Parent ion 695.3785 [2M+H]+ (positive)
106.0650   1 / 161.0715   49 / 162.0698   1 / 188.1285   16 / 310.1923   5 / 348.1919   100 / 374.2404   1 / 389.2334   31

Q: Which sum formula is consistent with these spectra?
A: C18H25N3O4
Q: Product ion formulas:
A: 348.1919 C18H26N3O4+, 188.1285 C9H18NO3+, 161.0715 C9H9N2O+
Q: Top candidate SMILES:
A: CC(OCC1CCCCO1)C(=O)NC(C)c1ccc2[nH]c(=O)[nH]c2c1
Q: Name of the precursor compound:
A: 2-[(oxan-2-yl)methoxy]-N-[1-(2-oxo-2,3-dihydro-1H-1,3-benzodiazol-5-yl)ethyl]propanamide
Q: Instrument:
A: Bruker timsTOF Pro 2
Q: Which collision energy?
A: 20 eV
Q: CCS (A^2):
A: 262.6
